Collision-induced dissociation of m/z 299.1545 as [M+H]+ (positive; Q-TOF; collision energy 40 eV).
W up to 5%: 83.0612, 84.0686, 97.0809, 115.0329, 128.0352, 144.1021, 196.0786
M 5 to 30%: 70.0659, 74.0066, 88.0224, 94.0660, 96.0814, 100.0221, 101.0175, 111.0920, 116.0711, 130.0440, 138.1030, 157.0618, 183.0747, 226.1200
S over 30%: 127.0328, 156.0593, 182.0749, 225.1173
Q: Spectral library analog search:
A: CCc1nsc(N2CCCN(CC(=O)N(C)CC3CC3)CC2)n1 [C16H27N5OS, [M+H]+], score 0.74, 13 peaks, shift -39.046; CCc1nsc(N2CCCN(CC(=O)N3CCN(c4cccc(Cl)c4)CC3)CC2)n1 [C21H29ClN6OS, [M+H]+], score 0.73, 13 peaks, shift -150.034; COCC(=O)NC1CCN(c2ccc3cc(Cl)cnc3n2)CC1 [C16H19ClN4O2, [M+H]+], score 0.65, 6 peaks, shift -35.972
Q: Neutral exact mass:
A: 298.1463
Q: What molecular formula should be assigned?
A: C13H22N4O2S
Q: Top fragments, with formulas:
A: 225.1173 C10H17N4S+; 182.0749 C8H12N3S+; 156.0593 C6H10N3S+; 127.0328 C5H7N2S+; 96.0814 C6H10N+
Q: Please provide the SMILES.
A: CCOC(=O)C(C)N1CCN(c2nc(CC)ns2)CC1
